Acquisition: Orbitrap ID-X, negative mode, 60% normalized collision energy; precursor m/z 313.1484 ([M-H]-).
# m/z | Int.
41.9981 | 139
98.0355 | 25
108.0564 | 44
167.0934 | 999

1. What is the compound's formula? C14H20F2N4O2
2. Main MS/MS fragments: 167.0934 C7H11N4O-; 108.0564 C5H6N3-; 41.9981 CNO-
3. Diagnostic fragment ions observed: 41.9981 = cyanate
4. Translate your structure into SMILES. [nH]1[nH]c(=O)nc1C1CCCN(C(=O)C2CCC(F)(F)CC2)C1
5. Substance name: 5-[1-(4,4-difluorocyclohexanecarbonyl)piperidin-3-yl]-2,3-dihydro-1H-1,2,4-triazol-3-one
